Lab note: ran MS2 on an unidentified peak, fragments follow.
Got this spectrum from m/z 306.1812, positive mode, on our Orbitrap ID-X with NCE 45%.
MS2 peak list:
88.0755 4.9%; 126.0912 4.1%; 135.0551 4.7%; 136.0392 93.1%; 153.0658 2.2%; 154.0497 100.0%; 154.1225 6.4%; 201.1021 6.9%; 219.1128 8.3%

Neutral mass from [M+H]+: 306.1812 - 1.0073 = 305.1739 Da.
8 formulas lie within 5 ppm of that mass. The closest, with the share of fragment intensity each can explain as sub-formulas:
C16H23N3O3 -0.1 ppm, 100%
C14H25F2N3S +0.6 ppm, 43%
C11H24ClN7O +2.7 ppm, 13%
C10H24N7O2P +3.3 ppm, 14%
C9H20FN9O2 +5.0 ppm, 14%
C14H25F2N3S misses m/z 136.0392; C16H23N3O3 gets it as C7H6NO2+.
Fragment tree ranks C16H23N3O3 first (-0.1 ppm, RDBE 7).
Fragment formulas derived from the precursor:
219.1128 C12H15N2O2+, loss of morpholine (C4H9NO)
201.1021 C12H13N2O+, loss of C4H11NO2
154.1225 C9H16NO+, loss of C7H8N2O2
136.0392 C7H6NO2+, loss of C9H18N2O
88.0755 C4H10NO+, loss of C12H14N2O2
Substructures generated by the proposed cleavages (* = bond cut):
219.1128 *C1(CNC(=O)c2cccn(C)c2=O)CCC1
154.1225 *CC1(N2CCOCC2)CCC1
136.0392 *C(=O)c1cccn(C)c1=O
88.0755 *N1CCOCC1
Structure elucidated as Cn1cccc(C(=O)NCC2(N3CCOCC3)CCC2)c1=O; its formula is C16H23N3O3.
